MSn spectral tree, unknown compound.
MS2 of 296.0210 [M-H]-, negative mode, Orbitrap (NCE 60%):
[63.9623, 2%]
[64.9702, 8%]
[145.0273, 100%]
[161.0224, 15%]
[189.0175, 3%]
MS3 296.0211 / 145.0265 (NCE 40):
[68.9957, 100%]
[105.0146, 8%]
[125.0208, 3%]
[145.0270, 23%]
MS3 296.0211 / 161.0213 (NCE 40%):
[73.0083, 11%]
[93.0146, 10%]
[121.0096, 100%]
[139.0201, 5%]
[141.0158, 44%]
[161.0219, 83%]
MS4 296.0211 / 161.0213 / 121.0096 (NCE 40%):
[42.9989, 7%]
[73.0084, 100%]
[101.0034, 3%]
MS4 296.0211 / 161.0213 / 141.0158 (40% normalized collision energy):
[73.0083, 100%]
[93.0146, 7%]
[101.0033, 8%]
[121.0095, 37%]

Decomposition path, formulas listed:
C10H9F3NO4S-, minus C3H5NO4S gives C7H4F3-
Question: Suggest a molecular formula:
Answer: C10H10F3NO4S
Question: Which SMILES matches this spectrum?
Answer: CN(CC(=O)O)S(=O)(=O)c1ccc(C(F)(F)F)cc1
